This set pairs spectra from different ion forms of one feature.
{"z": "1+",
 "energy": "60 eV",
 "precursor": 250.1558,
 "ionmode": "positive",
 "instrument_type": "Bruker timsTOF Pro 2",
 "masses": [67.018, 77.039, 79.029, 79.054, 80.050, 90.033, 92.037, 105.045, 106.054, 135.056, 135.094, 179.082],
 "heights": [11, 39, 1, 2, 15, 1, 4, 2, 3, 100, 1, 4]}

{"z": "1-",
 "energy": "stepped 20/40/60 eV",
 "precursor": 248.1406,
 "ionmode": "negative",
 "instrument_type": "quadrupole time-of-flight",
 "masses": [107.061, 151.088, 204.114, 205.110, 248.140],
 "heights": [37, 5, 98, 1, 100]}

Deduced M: 249.1485 from 250.1558 as [M+H]+; 249.1479 from 248.1406 as [M-H]-.
Formula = C13H19N3O2
Fragments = from the [M+H]+ precursor, 179.082 C9H11N2O2+; 135.056 C7H7N2O+; 92.037 C5H4N2+; 80.050 C5H6N+; 67.018 C4H3O+
Smiles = CC1Cc2c(C(=O)NCC3CC3)n[nH]c2C(C)O1
